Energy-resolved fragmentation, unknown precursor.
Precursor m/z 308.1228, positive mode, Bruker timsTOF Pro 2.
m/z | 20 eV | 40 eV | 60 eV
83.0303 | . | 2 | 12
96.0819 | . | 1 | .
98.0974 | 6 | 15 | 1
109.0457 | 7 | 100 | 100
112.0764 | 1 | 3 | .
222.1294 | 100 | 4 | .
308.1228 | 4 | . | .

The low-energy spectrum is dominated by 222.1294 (C13H17FNO+), the high-energy spectrum by 109.0457 (C7H6F+).
Q: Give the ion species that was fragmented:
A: [M+H]+
Q: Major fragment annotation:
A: 222.1294 C13H17FNO+, 109.0457 C7H6F+, 98.0974 C6H12N+
Q: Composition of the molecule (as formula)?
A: C15H18FN3OS
Q: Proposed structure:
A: Fc1ccccc1COC1CCN(Cc2nncs2)CC1
